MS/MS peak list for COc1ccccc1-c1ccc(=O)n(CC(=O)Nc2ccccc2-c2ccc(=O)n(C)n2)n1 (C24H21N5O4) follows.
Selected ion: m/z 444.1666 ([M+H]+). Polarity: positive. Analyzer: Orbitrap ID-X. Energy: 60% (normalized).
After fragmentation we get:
ABUNDANT (>30%): [187.086 [C11H11N2O+], 200.058 [C11H8N2O2+], 215.082 [C12H11N2O2+]]
LESS ABUNDANT (5-30%): [160.075, 172.039 [C10H6NO2+], 172.063, 183.055 [C11H7N2O+], 184.063 [C11H8N2O+], 199.050 [C11H7N2O2+]]
LOW ABUNDANCE (<5%): [136.076 [C8H10NO+], 144.068 [C9H8N2+], 146.060, 149.047, 156.067 [C10H8N2+], 159.091 [C10H11N2+], 170.060 [C11H8NO+], 188.070]
